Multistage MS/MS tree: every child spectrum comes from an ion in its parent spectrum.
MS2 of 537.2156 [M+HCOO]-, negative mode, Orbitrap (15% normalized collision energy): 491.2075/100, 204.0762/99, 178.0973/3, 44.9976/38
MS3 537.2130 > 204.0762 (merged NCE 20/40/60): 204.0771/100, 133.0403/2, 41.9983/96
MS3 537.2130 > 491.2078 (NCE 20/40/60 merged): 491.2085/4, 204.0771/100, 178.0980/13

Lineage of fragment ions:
C28H30FN4O6- -(CH2O2)-> C27H28FN4O4-
Formula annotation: C27H29FN4O4
Resolved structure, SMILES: COc1cc2c(cc1OC)C(c1ccc(F)cc1)N(C(=O)NC(C)C(=O)NCc1ccccn1)CC2
